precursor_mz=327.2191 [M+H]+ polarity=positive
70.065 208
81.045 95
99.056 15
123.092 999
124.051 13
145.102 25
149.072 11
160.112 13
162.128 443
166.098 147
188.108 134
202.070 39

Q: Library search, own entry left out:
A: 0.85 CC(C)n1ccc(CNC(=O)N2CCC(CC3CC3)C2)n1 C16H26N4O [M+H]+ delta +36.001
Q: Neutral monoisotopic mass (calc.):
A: 326.2107
Q: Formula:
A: C19H26N4O
Q: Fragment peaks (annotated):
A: 188.108 C12H14NO+; 166.098 C8H12N3O+; 162.128 C11H16N+; 123.092 C7H11N2+; 81.045 C4H5N2+
Q: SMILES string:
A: CCc1ccc2c(c1)CCN(C(=O)NCc1ccn(C(C)C)n1)C2
Q: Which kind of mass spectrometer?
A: Orbitrap ID-X
Q: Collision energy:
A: 30% (normalized)
